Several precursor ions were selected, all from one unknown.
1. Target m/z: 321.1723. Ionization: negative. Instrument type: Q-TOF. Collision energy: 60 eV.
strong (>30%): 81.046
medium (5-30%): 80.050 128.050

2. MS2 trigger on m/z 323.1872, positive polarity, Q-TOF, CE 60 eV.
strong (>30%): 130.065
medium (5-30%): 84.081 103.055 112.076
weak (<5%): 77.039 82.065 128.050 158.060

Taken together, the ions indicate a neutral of 322.1796 from 321.1723 as [M-H]-; 322.1799 from 323.1872 as [M+H]+.
Neutral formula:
C19H22N4O
Top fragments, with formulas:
from the [M+H]+ precursor, 158.060 C10H8NO+; 130.065 C9H8N+; 112.076 C6H10NO+; 84.081 C5H10N+; 77.039 C6H5+
Candidate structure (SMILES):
Cc1cnn(CC2CCCN2C(=O)Cc2c[nH]c3ccccc23)c1
